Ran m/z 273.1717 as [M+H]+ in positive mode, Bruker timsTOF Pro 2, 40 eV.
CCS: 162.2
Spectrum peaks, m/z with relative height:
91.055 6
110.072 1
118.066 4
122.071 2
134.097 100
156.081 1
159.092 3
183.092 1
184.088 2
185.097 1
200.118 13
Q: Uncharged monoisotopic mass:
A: 272.1637
Q: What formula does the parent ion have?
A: C15H21N4O+
Q: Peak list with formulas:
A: 200.118 C12H14N3+, 134.097 C9H12N+, 118.066 C8H8N+, 91.055 C7H7+
Q: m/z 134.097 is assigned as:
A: C9H12N+
Q: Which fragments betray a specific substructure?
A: 91.055 = benzyl/tropylium
Q: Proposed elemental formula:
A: C15H20N4O
Q: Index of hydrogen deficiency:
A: 8
Q: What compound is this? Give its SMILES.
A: Cc1cc(NC(=O)C(c2ccccc2)N(C)C)n(C)n1
Q: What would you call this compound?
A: N-(1,3-dimethyl-1H-pyrazol-5-yl)-2-(dimethylamino)-2-phenylacetamide
